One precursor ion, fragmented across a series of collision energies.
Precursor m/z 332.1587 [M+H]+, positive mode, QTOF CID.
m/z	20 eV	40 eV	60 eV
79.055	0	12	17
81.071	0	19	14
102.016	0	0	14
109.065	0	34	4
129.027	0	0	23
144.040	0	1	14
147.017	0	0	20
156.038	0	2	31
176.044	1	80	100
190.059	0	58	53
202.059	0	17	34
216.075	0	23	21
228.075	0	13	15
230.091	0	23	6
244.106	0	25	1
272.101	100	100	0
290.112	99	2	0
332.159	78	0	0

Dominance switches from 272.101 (C12H13F3N3O+) to 176.044 (C6H5F3N3+) across the collision energy range.
Question: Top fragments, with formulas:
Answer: 290.112 C12H15F3N3O2+, 272.101 C12H13F3N3O+, 244.106 C11H13F3N3+, 230.091 C10H11F3N3+, 228.075 C10H9F3N3+, 216.075 C9H9F3N3+, 202.059 C8H7F3N3+, 190.059 C7H7F3N3+
Question: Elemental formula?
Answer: C15H20F3N3O2
Question: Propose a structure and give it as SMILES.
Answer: CC(C)OC(=O)CC1CCCN(c2nccc(C(F)(F)F)n2)C1
